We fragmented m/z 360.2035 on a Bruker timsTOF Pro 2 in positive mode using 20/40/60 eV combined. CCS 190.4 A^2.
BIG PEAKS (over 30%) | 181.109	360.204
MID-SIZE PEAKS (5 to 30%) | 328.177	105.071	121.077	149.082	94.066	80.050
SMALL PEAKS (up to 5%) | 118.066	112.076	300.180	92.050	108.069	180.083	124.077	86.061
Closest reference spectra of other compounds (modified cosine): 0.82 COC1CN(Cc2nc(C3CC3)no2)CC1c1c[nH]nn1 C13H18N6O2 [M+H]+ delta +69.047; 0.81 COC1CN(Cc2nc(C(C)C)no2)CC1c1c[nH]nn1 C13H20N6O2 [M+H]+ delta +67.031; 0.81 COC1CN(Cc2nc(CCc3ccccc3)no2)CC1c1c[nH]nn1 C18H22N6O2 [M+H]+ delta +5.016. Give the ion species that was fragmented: [M+H]+. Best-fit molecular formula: C18H25N5O3. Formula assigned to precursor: C18H26N5O3+. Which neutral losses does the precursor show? CH4O (methanol) to 328.177. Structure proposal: C1C(c2c[nH]nn2)C(OC)CN1CC(=O)NCc1ccccc1COC.
